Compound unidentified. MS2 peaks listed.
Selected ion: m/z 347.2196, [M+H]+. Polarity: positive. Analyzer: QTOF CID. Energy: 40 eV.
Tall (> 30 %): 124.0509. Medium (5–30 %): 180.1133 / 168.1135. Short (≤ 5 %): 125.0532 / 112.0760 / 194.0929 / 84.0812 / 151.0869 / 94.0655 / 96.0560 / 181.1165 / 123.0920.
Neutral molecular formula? C17H26N6O2
Name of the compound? N-[1-(butan-2-yl)-5-methyl-1H-pyrazol-3-yl]-4-(3-methyl-1,2,4-oxadiazol-5-yl)piperidine-1-carboxamide
What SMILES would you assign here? CCC(C)n1nc(NC(=O)N2CCC(c3nc(C)no3)CC2)cc1C
